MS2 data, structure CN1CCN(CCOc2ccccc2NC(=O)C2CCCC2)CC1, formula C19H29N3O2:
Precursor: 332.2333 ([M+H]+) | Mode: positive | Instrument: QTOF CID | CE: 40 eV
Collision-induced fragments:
big peaks: 127.1235 [C7H15N2+]; 84.0812 [C5H10N+]. mid-size peaks: 112.0998 [C6H12N2+]; 98.0841 [C5H10N2+]; 70.0655 [C4H8N+]. small peaks: 236.1754 [C13H22N3O+]; 97.0765 [C5H9N2+]; 69.0703 [C5H9+].
Collision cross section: 178.0
